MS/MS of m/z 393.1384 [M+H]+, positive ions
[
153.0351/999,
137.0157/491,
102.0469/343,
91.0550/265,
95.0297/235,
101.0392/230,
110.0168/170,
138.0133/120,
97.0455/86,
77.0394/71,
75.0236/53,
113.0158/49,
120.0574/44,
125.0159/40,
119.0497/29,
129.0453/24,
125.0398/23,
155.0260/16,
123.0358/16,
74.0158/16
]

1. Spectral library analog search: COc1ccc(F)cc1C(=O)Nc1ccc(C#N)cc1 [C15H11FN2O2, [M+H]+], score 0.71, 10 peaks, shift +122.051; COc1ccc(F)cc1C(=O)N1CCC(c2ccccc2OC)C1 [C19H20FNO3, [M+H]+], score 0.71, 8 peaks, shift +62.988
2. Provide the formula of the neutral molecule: C20H22ClFN2O3
3. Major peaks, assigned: 153.0351 C8H6FO2+; 137.0157 C8H6Cl+; 102.0469 C8H6+
4. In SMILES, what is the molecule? COc1ccc(F)cc1C(=O)N1CCN(C(CO)c2ccc(Cl)cc2)CC1
5. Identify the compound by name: 2-(4-chlorophenyl)-2-[4-(5-fluoro-2-methoxybenzoyl)piperazin-1-yl]ethan-1-ol
6. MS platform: Bruker timsTOF Pro 2
7. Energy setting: 60 eV
8. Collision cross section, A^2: 192.2
